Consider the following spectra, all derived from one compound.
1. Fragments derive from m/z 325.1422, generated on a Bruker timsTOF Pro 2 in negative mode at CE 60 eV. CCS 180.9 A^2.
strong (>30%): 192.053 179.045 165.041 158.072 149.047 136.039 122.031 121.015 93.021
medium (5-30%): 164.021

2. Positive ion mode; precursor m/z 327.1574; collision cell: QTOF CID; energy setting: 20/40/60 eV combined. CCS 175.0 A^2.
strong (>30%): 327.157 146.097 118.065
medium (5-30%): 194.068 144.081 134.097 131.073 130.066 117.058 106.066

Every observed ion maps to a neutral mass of 326.1495 from 325.1422 as [M-H]-; 326.1501 from 327.1574 as [M+H]+.
FORMULA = C16H18N6O2
FRAGMENTS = from the [M+H]+ precursor, 194.068 C7H8N5O2+; 146.097 C10H12N+; 130.066 C9H8N+; 118.065 C8H8N+; 117.058 C8H7N+
SMILES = Cn1c(=O)[nH]c(=O)c2nc(NCC3(c4ccccn4)CCC3)[nH]c21
